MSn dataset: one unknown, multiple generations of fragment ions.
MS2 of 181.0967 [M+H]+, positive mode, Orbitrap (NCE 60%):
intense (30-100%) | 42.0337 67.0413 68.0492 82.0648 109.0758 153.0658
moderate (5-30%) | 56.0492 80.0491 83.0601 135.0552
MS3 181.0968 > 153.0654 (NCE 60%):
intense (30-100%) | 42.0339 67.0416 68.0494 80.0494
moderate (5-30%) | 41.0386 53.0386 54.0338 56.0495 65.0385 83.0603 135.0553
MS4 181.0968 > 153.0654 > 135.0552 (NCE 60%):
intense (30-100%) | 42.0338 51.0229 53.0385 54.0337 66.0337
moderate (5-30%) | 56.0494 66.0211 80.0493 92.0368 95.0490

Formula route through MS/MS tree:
C9H13N2O2+ -(C2H4)-> C7H9N2O2+ -(H2O)-> C7H7N2O+
formula: C9H12N2O2
smiles: Cn1ncc(C(=O)O)c1C1CCC1
